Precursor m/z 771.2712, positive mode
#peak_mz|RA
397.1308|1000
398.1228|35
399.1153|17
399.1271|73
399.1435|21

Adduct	[2M+Na]+
Formula	C18H22N4O3S
Instrument	Bruker timsTOF Pro 2
Collision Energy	40 eV
Ccs	275.8
